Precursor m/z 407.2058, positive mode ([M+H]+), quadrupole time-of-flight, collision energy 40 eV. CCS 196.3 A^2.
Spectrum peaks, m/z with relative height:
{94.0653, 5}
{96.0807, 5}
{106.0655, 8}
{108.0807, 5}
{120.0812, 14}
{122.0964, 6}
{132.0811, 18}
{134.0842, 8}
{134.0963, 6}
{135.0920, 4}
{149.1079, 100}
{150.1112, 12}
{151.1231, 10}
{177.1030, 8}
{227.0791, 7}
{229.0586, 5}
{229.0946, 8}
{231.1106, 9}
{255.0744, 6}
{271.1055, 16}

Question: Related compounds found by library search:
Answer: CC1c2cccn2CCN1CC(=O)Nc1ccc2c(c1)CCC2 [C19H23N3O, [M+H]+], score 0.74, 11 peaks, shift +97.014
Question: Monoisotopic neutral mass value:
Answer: 406.1980
Question: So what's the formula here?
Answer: C21H25F3N4O
Question: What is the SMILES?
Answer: c12cccn1CCN(CC(=O)Nc1cc(C(F)(F)F)ccc1N1CCCC1)C2C
